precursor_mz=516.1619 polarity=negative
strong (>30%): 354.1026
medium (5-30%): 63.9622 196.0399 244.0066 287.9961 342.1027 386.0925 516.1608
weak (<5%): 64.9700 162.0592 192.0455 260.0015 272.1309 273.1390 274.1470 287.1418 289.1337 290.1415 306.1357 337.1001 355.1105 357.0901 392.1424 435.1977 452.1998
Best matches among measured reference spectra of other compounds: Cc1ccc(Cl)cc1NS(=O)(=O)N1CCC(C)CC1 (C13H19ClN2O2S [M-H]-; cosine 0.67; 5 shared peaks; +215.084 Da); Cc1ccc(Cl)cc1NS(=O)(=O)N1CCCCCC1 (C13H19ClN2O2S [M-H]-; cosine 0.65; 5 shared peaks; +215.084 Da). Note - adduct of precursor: [M-H]-. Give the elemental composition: C25H31N3O5S2. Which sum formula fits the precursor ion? C25H30N3O5S2-. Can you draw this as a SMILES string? O=S(=O)(NC1CCCCC1)c1ccc2c(c1)C(=NO)c1cc(S(=O)(=O)NC3CCCCC3)ccc1-2. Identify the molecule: FIN56. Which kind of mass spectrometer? Orbitrap ID-X. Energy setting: NCE 60.
